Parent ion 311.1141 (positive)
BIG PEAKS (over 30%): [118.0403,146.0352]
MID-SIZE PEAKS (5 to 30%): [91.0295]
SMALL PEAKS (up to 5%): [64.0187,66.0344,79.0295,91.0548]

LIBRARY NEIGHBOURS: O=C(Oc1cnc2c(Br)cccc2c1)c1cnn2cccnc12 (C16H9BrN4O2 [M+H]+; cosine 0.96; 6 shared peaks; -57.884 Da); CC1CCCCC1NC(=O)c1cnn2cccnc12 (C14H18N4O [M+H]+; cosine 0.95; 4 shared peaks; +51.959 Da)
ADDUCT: [M+H]+
CANDIDATE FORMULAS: C15H22Cl2F2 (+0.5 ppm), C16H14N4O3 (+0.8 ppm), C10H20Cl2N6O (-2.4 ppm), C13H15FN4O4 (-2.9 ppm), C15H19ClN2O3 (-5.1 ppm); 45 CHNOPSFCl formulas within 10 ppm
FORMULA: C16H14N4O3
PRECURSOR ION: C16H15N4O3+
GROUPS: amide; benzene ring; pyrazole; pyrimidine
SMILES: O1COc2cc(CCNC(=O)c3cnn4cccnc34)ccc21
INSTRUMENT: Bruker timsTOF Pro 2
COLLISION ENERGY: 60 eV
CCS: 242.9
